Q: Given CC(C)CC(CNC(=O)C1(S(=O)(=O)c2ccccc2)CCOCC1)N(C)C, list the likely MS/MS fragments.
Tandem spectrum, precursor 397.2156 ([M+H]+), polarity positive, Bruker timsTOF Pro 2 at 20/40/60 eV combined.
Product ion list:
- ABUNDANT [> 30 %]: 114.1285 [C7H16N+] / 397.2172 [C20H33N2O4S+]
- LESS ABUNDANT [5–30 %]: 181.1474 [C11H19NO+] / 210.1500 [C12H20NO2+] / 211.1574 [C12H21NO2+] / 256.2150 [C14H28N2O2+] / 352.1588 [C18H26NO4S+]
- LOW ABUNDANCE [≤ 5 %]: 111.0450 [C6H7O2+] / 125.0064 [C6H5OS+] / 180.1393 [C11H18NO+] / 255.2074 [C14H27N2O2+]
Collision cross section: 194.2
